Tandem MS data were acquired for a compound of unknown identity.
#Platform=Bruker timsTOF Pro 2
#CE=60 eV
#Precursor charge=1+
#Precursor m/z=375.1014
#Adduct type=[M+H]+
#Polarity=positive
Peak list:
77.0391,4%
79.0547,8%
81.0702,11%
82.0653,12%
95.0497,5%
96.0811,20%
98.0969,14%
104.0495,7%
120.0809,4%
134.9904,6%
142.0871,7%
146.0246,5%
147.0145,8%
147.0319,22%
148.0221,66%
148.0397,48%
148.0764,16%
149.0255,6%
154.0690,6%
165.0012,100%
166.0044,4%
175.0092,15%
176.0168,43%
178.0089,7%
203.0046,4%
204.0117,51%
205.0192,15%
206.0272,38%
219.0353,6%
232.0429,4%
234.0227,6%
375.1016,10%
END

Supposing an [M+H]+ ion, M works out to 375.1014 - 1.0073 = 374.0941 Da.
Considering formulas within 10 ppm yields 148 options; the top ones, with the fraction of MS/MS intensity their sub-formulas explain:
C11H18N8O3S2 -0.5 ppm, 99%
C18H18N2O5S +1.3 ppm, 99%
C15H19FN2O6S -1.8 ppm, 99%
C16H20F2N2O2S2 +1.9 ppm, 97%
While C18H18N2O5S and C11H18N8O3S2 explain an equal share of the peaks, the assignment goes to C18H18N2O5S (+1.3 ppm, RDBE 11).
Key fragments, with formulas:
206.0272 C10H8NO2S+, loss of C8H11NO3
204.0117 C10H6NO2S+, loss of C8H13NO3
176.0168 C9H6NOS+, loss of C9H13NO4
148.0221 C8H6NS+, loss of C10H13NO5
96.0811 C6H10N+, loss of C12H9NO5S
Final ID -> CC1(C(=O)O)CCN(C(=O)c2cnc(-c3ccc4c(c3)OCO4)s2)CC1 | C18H18N2O5S
